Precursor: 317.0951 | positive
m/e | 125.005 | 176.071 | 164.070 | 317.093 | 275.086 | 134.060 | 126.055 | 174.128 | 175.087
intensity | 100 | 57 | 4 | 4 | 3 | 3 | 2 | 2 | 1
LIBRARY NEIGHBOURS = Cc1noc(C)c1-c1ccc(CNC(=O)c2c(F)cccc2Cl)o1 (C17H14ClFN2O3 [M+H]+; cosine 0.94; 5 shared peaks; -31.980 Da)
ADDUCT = [M+H]+
CANDIDATE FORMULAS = C16H16N2O3S (-1.1 ppm), C24H12O (-3.1 ppm), C18H17ClO3 (+3.8 ppm); 34 CHNOPSFCl formulas within 5 ppm
FORMULA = C16H16N2O3S
PRECURSOR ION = C16H17N2O3S+
FRAGMENTS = 275.086 C14H15N2O2S+; 176.071 C10H10NO2+; 164.070 C9H10NO2+; 125.005 C6H5OS+
GROUPS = amide, furan, thiophene
SMILES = Cc1csc(C(=O)NCc2ccc(-c3c(C)noc3C)o2)c1
INSTRUMENT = Orbitrap ID-X
COLLISION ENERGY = NCE 20
